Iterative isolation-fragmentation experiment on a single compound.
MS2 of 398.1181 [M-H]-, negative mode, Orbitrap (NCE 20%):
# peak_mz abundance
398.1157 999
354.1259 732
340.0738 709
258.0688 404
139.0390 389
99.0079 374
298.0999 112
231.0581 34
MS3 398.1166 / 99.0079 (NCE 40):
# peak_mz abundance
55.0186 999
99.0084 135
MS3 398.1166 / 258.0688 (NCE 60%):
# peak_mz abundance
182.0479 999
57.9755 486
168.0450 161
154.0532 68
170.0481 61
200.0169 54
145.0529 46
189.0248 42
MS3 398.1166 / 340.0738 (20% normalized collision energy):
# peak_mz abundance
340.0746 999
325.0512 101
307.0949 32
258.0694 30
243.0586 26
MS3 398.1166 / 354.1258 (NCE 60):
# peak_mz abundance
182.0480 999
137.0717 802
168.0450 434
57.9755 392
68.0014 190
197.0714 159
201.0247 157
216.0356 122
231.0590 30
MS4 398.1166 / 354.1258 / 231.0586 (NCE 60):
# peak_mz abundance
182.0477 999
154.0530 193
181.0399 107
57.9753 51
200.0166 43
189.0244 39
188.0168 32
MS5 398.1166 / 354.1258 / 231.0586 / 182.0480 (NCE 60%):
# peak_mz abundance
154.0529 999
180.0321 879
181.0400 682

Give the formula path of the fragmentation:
C20H20N3O4S-, minus C16H17N3OS gives C4H3O3-
C20H20N3O4S-, minus CO2 gives C19H20N3O2S-, minus C7H9NO gives C12H11N2OS-
{"formula": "C20H21N3O4S", "smiles": "COc1ccc2[nH]c(C)c(-c3csc(NC(=O)C4CC(=O)OC4(C)C)n3)c2c1"}
